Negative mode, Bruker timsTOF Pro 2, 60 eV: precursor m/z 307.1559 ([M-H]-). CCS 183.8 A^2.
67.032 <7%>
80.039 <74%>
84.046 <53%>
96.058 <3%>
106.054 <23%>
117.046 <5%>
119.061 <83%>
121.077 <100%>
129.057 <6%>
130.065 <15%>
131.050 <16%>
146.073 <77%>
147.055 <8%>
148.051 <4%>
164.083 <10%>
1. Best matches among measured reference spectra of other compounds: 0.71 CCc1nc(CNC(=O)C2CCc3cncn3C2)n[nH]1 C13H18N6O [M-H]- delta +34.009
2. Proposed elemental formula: C18H20N4O
3. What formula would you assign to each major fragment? 146.073 C8H8N3-, 121.077 C7H9N2-, 119.061 C7H7N2-, 84.046 C4H6NO-, 80.039 C4H4N2-
4. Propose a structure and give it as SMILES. Cc1cc2cc(CNC(=O)C3CCn4cncc4C3)ccc2[nH]1
